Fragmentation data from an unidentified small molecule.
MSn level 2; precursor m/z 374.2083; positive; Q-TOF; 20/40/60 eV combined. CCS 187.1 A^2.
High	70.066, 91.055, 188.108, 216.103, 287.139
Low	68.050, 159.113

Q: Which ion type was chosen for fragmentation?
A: [M+H]+
Q: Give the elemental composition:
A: C20H27N3O4
Q: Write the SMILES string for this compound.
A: c1(CC(=O)N2CCCC2C(=O)N(C)CC(=O)N2CCOCC2)ccccc1
